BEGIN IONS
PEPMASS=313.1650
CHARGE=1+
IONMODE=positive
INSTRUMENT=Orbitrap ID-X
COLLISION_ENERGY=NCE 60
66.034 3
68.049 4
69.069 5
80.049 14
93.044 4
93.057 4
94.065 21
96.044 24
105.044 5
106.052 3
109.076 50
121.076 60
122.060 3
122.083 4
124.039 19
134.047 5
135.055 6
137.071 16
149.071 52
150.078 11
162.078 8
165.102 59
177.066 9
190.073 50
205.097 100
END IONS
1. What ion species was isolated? [M+H]+
2. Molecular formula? C17H20N4O2
3. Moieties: amide; methoxy; pyridine; pyrazole
4. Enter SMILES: C1CCN(C(=O)C2CC2c2ccnn2C)c2ncc(OC)cc21
